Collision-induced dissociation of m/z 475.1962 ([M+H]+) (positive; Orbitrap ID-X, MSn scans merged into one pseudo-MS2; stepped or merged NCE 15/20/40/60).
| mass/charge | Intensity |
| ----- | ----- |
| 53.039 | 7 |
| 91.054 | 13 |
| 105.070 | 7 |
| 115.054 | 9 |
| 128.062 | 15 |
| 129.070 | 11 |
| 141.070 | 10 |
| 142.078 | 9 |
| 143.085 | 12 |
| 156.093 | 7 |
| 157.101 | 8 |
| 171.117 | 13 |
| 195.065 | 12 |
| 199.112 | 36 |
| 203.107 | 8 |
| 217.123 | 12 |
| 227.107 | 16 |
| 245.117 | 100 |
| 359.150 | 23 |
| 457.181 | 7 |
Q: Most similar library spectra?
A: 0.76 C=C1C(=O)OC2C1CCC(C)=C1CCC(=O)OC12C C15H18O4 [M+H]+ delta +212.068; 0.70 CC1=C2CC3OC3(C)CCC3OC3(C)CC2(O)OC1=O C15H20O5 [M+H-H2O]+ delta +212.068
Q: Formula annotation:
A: C25H30O9
Q: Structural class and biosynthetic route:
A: Terpenoids; Sesquiterpenoids; Guaiane sesquiterpenoids
Q: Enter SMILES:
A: C=C1CC(OC(=O)C(=CCO)COC(=O)C(C)=CCO)C2C(=C)C(=O)OC2C2C(C)C(=O)CC12
